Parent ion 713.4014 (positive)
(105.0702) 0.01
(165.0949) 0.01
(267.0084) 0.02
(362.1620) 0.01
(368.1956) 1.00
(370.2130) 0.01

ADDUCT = [2M+Na]+
NEUTRAL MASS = 345.2052
FORMULA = C19H27N3O3
FRAGMENTS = 368.1956 C19H27N3NaO3+
GROUPS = amide, benzene ring, piperidine
SMILES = Cc1ccc(CCC(=O)NCC(=O)N2CC(C(N)=O)CCC2C)cc1
INSTRUMENT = Bruker timsTOF Pro 2
COLLISION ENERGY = 60 eV
CCS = 260.6
